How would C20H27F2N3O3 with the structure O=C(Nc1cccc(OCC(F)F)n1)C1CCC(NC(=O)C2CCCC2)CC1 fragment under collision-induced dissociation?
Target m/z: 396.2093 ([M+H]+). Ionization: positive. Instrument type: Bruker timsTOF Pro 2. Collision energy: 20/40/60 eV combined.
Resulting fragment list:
69.0701(79)|110.0479(34)|126.0919(999)|175.0685(219)|222.1493(99)|282.1413(145)|283.1385(43)|396.2097(334)
Ion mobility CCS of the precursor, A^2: 196.8
